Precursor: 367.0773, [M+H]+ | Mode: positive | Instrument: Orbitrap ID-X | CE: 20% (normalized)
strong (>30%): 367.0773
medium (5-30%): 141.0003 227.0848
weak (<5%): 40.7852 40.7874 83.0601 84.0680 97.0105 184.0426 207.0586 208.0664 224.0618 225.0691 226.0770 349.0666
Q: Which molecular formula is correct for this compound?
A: C16H18N2O4S2
Q: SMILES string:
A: O=C(O)c1sccc1CN1CCN(S(=O)(=O)c2ccccc2)CC1
